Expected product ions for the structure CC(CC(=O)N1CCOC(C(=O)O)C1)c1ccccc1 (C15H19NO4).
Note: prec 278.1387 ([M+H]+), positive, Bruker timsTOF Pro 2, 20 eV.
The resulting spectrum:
mz_array: [86.0604,91.0549,105.0704,119.0863,132.0662,147.0813,232.1338,278.1393]
intensity_array: [17,2,65,4,100,3,6,45]
ann: ["C4H8NO+","C7H7+","C8H9+","C9H11+","C5H10NO3+","C10H11O+","C14H18NO2+","C15H20NO4+"]
